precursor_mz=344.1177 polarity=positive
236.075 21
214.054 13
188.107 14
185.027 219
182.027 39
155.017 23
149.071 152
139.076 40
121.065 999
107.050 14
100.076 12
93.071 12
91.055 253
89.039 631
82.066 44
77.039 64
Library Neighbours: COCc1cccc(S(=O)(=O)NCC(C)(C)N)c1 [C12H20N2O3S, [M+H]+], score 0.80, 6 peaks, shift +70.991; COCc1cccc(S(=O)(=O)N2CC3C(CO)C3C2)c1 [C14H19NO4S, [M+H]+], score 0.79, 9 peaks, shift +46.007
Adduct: [M+H]+
Neutral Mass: 343.1090
Formula: C15H21NO6S
Fragments: 121.065 C8H9O+; 91.055 C7H7+; 89.039 C7H5+
Diagnostic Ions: 91.055 = benzyl/tropylium, 77.039 = phenyl
Smiles: COCc1cccc(S(=O)(=O)N2CCC(OCC(=O)O)CC2)c1
Name: 2-({1-[3-(methoxymethyl)benzenesulfonyl]piperidin-4-yl}oxy)acetic acid
Instrument: Bruker timsTOF Pro 2
Collision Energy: 40 eV
